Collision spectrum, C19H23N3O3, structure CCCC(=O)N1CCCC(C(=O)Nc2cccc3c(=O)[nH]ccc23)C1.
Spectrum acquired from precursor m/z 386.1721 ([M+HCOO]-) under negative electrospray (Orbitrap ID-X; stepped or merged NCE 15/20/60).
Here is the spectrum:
strong (>30%): 159.0567 [C9H7N2O-] 340.1675 [C19H22N3O3-]
medium (5-30%): 112.0770 [C6H10NO-] 270.1258 [C15H16N3O2-]
weak (<5%): 86.0611 [C4H8NO-] 171.0569 [C10H7N2O-]
